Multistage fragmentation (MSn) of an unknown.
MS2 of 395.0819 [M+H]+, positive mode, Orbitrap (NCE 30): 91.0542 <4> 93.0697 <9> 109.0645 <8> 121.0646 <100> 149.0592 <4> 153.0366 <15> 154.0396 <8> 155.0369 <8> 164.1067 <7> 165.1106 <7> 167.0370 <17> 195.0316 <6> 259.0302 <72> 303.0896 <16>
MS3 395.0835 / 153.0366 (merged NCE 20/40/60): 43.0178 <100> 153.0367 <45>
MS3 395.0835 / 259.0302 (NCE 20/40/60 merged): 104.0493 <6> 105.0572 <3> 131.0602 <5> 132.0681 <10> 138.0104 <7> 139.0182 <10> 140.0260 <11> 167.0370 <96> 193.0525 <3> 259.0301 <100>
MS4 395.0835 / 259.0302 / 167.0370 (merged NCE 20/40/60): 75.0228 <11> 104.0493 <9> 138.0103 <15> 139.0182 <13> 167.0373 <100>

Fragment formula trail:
C18H20ClN2O4S+, minus C8H8O2 gives C10H12ClN2O2S+, minus C2H4O2S gives C8H8ClN2+
Question: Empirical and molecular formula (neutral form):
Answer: C18H19ClN2O4S
Question: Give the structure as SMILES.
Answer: Cc1cccc(OCC(=O)Nc2ccc(Cl)c(N3CCCS3(=O)=O)c2)c1
